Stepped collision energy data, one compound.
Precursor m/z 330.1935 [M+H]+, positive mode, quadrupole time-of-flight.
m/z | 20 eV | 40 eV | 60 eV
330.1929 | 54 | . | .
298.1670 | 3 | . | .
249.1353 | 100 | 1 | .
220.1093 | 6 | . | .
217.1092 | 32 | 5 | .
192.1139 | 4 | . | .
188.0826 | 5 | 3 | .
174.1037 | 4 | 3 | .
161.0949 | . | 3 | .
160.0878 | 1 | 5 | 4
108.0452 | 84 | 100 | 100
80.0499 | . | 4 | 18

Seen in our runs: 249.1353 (C12H17N4O2+) tops the low-energy scan, 108.0452 (C6H6NO+) tops the high-energy scan.
formula: C17H23N5O2
smiles: COCc1n[nH]c(C2CN(C(=O)c3cccn3C)CC2C2CC2)n1
